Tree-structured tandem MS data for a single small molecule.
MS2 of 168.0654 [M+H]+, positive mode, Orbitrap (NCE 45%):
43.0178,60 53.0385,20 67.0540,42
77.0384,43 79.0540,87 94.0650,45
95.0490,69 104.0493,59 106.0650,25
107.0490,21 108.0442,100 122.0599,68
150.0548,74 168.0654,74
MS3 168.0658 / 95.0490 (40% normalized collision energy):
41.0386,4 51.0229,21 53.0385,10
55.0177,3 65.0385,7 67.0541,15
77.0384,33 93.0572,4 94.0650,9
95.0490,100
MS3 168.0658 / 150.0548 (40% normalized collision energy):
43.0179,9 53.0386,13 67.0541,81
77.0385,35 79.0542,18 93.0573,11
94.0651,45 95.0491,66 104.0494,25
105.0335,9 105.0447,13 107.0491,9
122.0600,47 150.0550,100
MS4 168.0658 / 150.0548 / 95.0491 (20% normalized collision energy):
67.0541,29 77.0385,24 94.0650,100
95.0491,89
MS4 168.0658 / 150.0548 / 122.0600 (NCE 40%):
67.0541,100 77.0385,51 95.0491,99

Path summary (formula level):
C8H10NO3+, minus H2O gives C8H8NO2+, minus C2HNO gives C6H7O+
C8H10NO3+, minus H2O gives C8H8NO2+, minus CO gives C7H8NO+
Which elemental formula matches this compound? C8H9NO3
Structure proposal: Cc1cc(=O)[nH]c(C)c1C(=O)O
